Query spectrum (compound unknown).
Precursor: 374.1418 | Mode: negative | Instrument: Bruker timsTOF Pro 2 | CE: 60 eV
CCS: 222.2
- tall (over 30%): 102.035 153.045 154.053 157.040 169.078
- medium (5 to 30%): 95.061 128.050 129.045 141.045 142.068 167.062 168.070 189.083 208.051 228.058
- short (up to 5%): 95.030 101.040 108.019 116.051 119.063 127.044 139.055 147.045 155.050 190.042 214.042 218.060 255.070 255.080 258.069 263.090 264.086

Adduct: [M-H]-
Formula: C21H18FN5O
Smiles: Cc1cc(C)n(-c2ccc(C(=O)Nc3cnn(-c4ccccc4)c3)cc2F)n1
